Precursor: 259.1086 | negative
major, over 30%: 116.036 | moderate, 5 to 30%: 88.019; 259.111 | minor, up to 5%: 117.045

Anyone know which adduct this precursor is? [M-H]-
Elemental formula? C14H16N2O3
Peak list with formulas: 117.045 C7H5N2-
What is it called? (oxan-3-yl)methyl 1H-indazole-4-carboxylate
Write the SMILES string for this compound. C(OC(=O)c1cccc2[nH]ncc12)C1CCCOC1
MS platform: Bruker timsTOF Pro 2
CE: 40 eV
Collision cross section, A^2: 164.3
